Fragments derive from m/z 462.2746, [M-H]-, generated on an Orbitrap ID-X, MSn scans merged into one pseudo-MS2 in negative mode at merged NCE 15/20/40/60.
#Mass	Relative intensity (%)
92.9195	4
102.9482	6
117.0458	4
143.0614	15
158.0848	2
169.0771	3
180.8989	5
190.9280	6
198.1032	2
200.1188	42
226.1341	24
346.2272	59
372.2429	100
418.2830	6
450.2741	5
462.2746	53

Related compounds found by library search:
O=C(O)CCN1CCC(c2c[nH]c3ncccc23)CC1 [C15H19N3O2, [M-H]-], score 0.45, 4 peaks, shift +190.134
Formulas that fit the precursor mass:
C20H41N5O5S (-2.1 ppm), C26H39F2N3S (-3.0 ppm), C28H37N3O3 (-3.5 ppm); 36 CHNOPSFCl formulas within 5 ppm
So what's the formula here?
C28H37N3O3
Chemotaxonomic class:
Benzimidazoles
Can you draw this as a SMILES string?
CCOCCn1c(C2CCN(CCc3ccc(C(C)(C)C(=O)O)cc3)CC2)nc2ccccc21
Name:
Bilastine
